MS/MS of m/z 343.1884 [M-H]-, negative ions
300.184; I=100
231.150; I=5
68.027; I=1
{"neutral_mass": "344.1961", "candidate_formulas": "C17H24N6O2 (-1.2 ppm), C12H24F4N6O (+2.6 ppm), C25H25F (+4.8 ppm), C20H28N2OS (+10.0 ppm); 38 CHNOPSFCl formulas within 10 ppm", "formula": "C17H24N6O2", "fragments": "300.184 C16H22N5O-, 231.150 C14H19N2O-", "smiles": "CC(C)CC(NC(N)=O)C(=O)NCc1ccc(Cn2cncn2)cc1", "instrument": "Bruker timsTOF Pro 2", "collision_energy": "20 eV", "ccs": "192.3"}
